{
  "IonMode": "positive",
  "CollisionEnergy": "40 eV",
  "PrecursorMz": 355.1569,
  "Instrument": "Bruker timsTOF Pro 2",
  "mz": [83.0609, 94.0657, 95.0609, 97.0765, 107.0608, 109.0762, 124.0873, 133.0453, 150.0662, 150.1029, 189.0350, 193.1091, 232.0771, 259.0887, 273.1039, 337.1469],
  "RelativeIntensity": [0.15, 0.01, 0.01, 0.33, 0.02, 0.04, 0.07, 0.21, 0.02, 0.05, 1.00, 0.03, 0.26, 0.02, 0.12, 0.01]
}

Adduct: [M+H]+
Neutral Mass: 354.1492
Precursor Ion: C19H20FN4O2+
Fragments: 232.0771 C13H11FNO2+; 189.0350 C11H6FO2+; 133.0453 C9H6F+; 97.0765 C5H9N2+; 83.0609 C4H7N2+
Formula: C19H19FN4O2
Rdbe: 12
Groups: amide, secondary amine, benzene ring, piperazine, furan, imidazole, aryl fluoride
Smiles: c1(C2CNCCN2C(=O)c2ccc(-c3ccc(F)cc3)o2)nccn1C
